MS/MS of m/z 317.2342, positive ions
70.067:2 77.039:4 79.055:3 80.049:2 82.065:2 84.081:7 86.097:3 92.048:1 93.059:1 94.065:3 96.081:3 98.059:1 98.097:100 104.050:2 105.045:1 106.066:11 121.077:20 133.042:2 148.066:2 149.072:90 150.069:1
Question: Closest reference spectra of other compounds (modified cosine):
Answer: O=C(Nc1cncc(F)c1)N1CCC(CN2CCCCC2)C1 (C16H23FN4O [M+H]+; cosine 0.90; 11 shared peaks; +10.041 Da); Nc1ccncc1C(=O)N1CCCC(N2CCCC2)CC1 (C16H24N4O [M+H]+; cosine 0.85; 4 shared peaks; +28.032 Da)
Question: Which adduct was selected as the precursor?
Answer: [M+H]+
Question: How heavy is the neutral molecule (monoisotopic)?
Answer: 316.2263
Question: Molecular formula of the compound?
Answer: C18H28N4O
Question: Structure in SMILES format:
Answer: Cc1ccc(NC(=O)N2CCC(CN3CCCCC3)C2)c(C)n1
Question: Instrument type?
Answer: Bruker timsTOF Pro 2
Question: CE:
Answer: 60 eV
Question: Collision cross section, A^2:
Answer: 178.8
